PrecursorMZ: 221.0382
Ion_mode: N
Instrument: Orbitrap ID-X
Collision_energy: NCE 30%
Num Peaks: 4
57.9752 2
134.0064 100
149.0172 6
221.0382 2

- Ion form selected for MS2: [M-H]-
- What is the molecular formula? C10H10N2O2S
- Elucidated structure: c1sc(C)nc1-c1cc(C(=O)O)n(C)c1
